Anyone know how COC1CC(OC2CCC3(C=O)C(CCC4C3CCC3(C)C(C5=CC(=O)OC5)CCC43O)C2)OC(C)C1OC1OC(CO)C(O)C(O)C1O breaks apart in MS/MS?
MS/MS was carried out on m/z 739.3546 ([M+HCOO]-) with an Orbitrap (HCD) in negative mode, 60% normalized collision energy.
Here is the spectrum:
m/z = 59.0134 | intensity = 21.4 | assignment = C2H3O2-
m/z = 71.0135 | intensity = 100.0 | assignment = C3H3O2-
m/z = 73.0292 | intensity = 30.5 | assignment = C3H5O2-
m/z = 83.0136 | intensity = 20.3 | assignment = C4H3O2-
m/z = 83.0499 | intensity = 28.1 | assignment = C5H7O-
m/z = 85.0292 | intensity = 71.6 | assignment = C4H5O2-
m/z = 95.0137 | intensity = 17.2 | assignment = C5H3O2-
m/z = 97.0291 | intensity = 16.8 | assignment = C5H5O2-
m/z = 101.0242 | intensity = 47.2 | assignment = C4H5O3-
m/z = 113.0243 | intensity = 28.4 | assignment = C5H5O3-
